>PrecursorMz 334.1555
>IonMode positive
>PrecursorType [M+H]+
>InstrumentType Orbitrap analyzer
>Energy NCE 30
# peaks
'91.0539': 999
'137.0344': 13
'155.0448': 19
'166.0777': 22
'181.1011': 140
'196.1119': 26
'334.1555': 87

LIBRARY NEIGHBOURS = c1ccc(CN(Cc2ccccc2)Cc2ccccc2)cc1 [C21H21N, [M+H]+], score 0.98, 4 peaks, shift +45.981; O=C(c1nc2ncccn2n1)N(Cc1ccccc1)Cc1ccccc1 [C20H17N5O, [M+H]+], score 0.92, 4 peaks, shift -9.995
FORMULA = C20H19N3O2
FRAGMENTS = 181.1011 C14H13+; 91.0539 C7H7+
DIAGNOSTIC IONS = 91.0539 = benzyl/tropylium
RDBE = 13
SMILES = Cn1nc(C(=O)N(Cc2ccccc2)Cc2ccccc2)ccc1=O
